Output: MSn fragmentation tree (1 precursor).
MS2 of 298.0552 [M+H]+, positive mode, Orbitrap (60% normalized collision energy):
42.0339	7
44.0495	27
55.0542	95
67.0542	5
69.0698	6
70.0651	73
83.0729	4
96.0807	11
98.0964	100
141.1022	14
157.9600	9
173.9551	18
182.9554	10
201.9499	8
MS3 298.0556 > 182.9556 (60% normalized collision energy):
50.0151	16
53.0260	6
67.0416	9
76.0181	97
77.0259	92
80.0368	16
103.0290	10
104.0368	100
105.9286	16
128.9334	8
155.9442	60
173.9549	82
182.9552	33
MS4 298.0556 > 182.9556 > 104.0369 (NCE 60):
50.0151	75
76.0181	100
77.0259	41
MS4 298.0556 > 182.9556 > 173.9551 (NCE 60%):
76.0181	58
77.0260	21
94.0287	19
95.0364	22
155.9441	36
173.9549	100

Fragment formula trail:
C12H17BrN3O+ -(C6H13NO)-> C6H4BrN2+ -(Br)-> C6H4N2+
Formula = C12H16BrN3O
Name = 3-Bromo-N-(1-methylpiperidin-4-yl)picolinamide
Smiles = CN1CCC(NC(=O)c2ncccc2Br)CC1
